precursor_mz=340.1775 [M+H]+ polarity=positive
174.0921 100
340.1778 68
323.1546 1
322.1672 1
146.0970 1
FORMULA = C18H21N5O2
SMILES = CNc1nc(C)cc(C(=O)NCc2cccc(N3CCCC3=O)c2)n1
INSTRUMENT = Bruker timsTOF Pro 2
COLLISION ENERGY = 20 eV
CCS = 180.2
